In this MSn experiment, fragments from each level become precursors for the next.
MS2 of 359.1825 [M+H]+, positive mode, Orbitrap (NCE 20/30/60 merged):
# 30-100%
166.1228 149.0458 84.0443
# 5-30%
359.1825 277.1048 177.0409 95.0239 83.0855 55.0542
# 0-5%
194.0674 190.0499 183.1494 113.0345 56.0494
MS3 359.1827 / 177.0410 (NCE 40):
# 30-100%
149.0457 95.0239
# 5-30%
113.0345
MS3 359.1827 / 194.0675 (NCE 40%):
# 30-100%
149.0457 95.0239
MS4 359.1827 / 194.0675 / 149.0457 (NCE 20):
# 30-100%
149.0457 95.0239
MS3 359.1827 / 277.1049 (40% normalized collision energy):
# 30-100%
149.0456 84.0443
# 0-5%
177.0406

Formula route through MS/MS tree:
C17H23N6O3+, minus C10H18N2O gives C7H5N4O2+
C17H23N6O3+, minus C10H15NO gives C7H8N5O2+, minus CH3NO gives C6H5N4O+
C17H23N6O3+, minus C6H10 gives C11H13N6O3+
Formula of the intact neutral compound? C17H22N6O3
Translate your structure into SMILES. O=C(Cn1ncn2nccc2c1=O)NC1CC(=O)N(C2CCCCC2)C1
